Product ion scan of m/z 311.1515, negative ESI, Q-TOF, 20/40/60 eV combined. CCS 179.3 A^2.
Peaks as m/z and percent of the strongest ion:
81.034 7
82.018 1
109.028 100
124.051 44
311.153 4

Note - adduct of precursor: [M-H]-
Which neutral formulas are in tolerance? C9H22ClFN8O (-0.4 ppm), C17H20N4O2 (+0.5 ppm), C14H29FO2S2 (-1.7 ppm), C9H24N6O4S (+2.6 ppm), C16H24O6 (+4.8 ppm); 31 CHNOPSFCl formulas within 10 ppm
Predicted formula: C17H20N4O2
Interpreted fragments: 124.051 C5H6N3O-; 81.034 C5H5O-
Q: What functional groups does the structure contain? methoxy, urea, benzene ring, pyrimidine
2D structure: COc1ncncc1NC(=O)NC(Cc1ccccc1)C1CC1
